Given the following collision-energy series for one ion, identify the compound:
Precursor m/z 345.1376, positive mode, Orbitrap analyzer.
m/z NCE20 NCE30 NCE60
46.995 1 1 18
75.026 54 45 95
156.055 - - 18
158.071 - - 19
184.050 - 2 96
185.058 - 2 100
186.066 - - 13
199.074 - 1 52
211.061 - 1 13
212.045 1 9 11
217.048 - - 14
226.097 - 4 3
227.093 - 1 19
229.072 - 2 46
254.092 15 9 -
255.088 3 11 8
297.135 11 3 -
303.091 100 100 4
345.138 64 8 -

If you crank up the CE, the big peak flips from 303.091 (C14H15N4O2S+) to 185.058 (C10H7N3O+).
Adduct	[M+H]+
Fragments	303.091 C14H15N4O2S+; 297.135 C16H17N4O2+; 255.088 C13H11N4O2+; 254.092 C14H12N3O2+; 229.072 C11H9N4O2+; 227.093 C12H11N4O+; 212.045 C11H6N3O2+; 211.061 C11H7N4O+
Formula	C17H20N4O2S
Smiles	CSCCNC(=O)c1cc(-c2ccco2)nc2c1cnn2C(C)C
